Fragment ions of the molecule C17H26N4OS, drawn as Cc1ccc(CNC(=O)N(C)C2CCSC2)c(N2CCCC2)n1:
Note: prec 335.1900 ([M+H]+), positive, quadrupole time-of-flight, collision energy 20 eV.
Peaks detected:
mz,intensity,formula
87.026,2,C4H7S+
144.048,13,C6H10NOS+
163.124,99,C10H15N2+
175.124,100,C11H15N2+
218.130,87,C12H16N3O+
335.190,51,C17H27N4OS+
Collision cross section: 183.8
